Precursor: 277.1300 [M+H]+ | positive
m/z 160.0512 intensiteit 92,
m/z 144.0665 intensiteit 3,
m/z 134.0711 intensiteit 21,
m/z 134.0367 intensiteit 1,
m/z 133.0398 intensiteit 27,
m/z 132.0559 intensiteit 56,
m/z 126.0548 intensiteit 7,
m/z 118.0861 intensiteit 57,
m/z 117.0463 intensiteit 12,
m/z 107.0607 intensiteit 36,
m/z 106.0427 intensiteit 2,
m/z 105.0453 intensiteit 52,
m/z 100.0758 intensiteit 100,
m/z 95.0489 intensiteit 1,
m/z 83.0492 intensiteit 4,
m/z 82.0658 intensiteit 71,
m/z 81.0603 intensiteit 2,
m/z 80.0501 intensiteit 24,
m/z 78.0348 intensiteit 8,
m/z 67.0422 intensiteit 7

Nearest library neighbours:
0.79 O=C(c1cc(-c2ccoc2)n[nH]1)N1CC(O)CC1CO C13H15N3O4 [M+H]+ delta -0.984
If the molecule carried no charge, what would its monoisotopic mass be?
276.1222
Formulas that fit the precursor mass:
C13H16N4O3 (+1.7 ppm), C11H18F2N4S (+2.5 ppm), C10H20ClF3N2O (+4.0 ppm), C12H21ClN2O3 (-4.9 ppm), C7H18F2N4O5 (-6.5 ppm); 16 CHNOPSFCl formulas within 10 ppm
Elemental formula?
C13H16N4O3
What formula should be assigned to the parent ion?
C13H17N4O3+
Q: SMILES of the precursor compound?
O=C(Nc1cnn2ccccc12)N1CC(O)CC1CO
MS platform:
Bruker timsTOF Pro 2
CE:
40 eV
Collision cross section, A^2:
165.4
